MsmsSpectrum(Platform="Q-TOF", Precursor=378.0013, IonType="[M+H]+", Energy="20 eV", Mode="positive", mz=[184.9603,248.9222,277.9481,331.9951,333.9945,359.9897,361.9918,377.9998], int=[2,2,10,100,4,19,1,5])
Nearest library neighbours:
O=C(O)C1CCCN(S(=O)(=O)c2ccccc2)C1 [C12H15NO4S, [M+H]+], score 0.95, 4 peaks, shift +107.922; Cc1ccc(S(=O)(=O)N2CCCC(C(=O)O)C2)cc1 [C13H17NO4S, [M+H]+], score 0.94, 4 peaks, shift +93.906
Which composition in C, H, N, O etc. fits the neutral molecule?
C13H16BrNO5S
Which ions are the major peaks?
359.9897 C13H15BrNO4S+; 331.9951 C12H15BrNO3S+; 277.9481 C8H9BrNO3S+
Notes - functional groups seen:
carboxylic acid; methoxy; sulfonamide; benzene ring; piperidine; aryl bromide
What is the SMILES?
COc1cc(Br)cc(S(=O)(=O)N2CCCC(C(=O)O)C2)c1
